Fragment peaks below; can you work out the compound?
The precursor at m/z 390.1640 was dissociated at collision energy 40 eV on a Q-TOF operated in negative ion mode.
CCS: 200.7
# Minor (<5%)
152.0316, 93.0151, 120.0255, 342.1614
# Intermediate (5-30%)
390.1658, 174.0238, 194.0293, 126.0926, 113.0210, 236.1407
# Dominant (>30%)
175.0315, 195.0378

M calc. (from [M-H]-): 390.1640 + 1.0073 = 391.1713 Da
Elemental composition C20H23F2N3O3 (+1.4 ppm, RDBE 10), picked from 96 formulas within 10 ppm.
Annotated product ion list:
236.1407 C12H18N3O2-, loss of C8H4F2O
195.0378 C9H5F2N2O-, loss of C11H17NO2
194.0293 C9H4F2N2O-, loss of C11H18NO2
175.0315 C9H4FN2O-, loss of C11H18FNO2
174.0238 C9H3FN2O-, loss of C11H19FNO2
152.0316 C8H4F2N-, loss of C12H18N2O3
126.0926 C7H12NO-, loss of C13H10F2N2O2
113.0210 C6H3F2-, loss of C14H19N3O3
Cleavage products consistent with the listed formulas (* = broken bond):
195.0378 *Nc1nc(-c2c(F)cccc2F)co1
194.0293 *Nc1nc(-c2c(F)cccc2F)co1
113.0210 *c1c(F)cccc1F
With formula C20H23F2N3O3, the structure that explains the spectrum is CC(C)(C)C(=O)N1CCCC(C(=O)Nc2nc(-c3c(F)cccc3F)co2)C1.
